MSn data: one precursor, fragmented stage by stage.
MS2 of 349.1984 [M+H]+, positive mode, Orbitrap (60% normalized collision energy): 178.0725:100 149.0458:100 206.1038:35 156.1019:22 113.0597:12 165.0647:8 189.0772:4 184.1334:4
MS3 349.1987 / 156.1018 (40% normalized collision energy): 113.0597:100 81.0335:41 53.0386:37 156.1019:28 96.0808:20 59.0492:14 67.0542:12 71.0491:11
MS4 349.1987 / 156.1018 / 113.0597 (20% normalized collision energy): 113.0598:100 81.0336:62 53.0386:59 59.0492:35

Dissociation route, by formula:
C16H25N6O3+, minus C8H11N5O gives C8H14NO2+, minus C2H5N gives C6H9O2+
{"formula": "C16H24N6O3", "smiles": "COC(=O)C1CCN(CCCNc2nc3c(cnn3C)c(=O)[nH]2)CC1"}
